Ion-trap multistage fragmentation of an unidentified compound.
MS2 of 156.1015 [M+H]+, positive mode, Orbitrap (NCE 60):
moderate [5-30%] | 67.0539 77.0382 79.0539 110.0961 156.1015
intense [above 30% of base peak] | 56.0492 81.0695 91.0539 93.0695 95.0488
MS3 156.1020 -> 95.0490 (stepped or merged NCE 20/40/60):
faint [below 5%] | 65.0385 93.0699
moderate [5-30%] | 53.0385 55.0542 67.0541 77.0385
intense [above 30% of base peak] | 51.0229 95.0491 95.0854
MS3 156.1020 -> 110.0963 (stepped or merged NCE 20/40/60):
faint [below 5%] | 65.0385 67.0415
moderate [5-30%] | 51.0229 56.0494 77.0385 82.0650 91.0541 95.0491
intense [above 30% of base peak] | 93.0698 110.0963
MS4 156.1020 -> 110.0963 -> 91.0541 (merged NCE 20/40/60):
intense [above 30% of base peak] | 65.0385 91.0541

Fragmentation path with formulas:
C8H14NO2+ -(C2H7NO)-> C6H7O+
C8H14NO2+ -(CH2O2)-> C7H12N+ -(H5N)-> C7H7+
What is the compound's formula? C8H13NO2
Output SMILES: C1CC2CCC1(C(=O)O)CN2
